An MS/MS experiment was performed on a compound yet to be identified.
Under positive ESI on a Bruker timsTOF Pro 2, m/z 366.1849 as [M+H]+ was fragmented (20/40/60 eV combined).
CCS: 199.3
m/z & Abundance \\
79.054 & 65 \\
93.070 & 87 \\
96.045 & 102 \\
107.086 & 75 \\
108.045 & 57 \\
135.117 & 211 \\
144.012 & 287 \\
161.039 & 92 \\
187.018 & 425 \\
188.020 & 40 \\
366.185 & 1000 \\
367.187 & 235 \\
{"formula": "C18H27N3O3S", "smiles": "Cn1cc(S(N)(=O)=O)cc1C(=O)NCCC12CC3CC(CC(C3)C1)C2"}
